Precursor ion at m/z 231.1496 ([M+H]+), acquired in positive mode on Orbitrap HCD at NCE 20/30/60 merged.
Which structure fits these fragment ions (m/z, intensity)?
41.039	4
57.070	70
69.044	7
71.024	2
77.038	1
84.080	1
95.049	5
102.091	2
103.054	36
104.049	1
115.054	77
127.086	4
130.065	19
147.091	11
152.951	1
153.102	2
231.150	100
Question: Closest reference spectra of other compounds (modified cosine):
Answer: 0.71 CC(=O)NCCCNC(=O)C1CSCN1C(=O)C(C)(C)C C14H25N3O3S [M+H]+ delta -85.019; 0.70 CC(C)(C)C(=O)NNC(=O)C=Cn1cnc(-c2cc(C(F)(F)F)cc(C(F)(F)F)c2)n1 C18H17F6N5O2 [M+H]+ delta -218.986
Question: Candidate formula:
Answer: C14H18N2O
Question: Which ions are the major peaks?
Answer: 147.091 C9H11N2+, 130.065 C9H8N+, 115.054 C9H7+, 103.054 C8H7+, 95.049 C6H7O+, 69.044 C3H5N2+, 57.070 C4H9+, 41.039 C3H5+
Question: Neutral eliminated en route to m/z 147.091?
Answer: C5H8O
Question: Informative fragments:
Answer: 57.070 = butyl cation
Question: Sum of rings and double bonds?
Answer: 7
Question: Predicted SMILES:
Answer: CC(C)(C)C(=O)N1N=CCC1c1ccccc1
